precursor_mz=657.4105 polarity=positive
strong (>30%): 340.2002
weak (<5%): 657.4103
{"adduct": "[2M+Na]+", "neutral_mass": "317.2103", "formula": "C18H27N3O2", "fragments": "340.2002 C18H27N3NaO2+", "instrument": "Bruker timsTOF Pro 2", "collision_energy": "20 eV", "ccs": "244.8"}
